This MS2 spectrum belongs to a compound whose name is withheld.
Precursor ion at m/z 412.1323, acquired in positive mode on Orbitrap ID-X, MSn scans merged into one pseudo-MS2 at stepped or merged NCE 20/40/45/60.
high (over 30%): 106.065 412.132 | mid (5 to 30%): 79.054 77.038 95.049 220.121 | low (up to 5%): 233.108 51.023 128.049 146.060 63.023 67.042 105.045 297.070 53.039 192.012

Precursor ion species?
[M+H]+
What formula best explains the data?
C21H21N3O4S
Q: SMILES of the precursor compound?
c1(S(=O)(=O)Nc2ccc(CC(=O)N3CCOCC3)cc2)cccc2cccnc12
